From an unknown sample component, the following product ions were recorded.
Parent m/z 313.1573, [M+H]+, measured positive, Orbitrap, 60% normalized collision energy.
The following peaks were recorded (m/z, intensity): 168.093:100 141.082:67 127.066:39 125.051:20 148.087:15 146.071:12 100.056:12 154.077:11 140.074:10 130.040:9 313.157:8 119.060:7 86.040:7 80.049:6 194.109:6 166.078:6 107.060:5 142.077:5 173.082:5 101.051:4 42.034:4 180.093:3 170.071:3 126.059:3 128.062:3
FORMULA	C16H17FN6
SMILES	Cc1nc(C)c(F)c(N2CCN(c3ccc(C#N)nc3)CC2)n1
